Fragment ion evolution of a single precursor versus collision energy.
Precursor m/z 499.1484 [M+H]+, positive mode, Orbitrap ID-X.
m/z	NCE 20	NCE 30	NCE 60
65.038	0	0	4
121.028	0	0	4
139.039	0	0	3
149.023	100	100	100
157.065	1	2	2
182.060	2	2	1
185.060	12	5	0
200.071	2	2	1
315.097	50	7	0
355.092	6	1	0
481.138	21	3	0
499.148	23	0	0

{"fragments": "481.138 C28H21N2O6+, 315.097 C16H15N2O5+, 185.060 C12H9O2+, 149.023 C8H5O3+", "formula": "C28H22N2O7", "smiles": "COc1cc(C=NNC(=O)COc2cccc3ccccc23)ccc1OC(=O)c1ccc2c(c1)OCO2"}
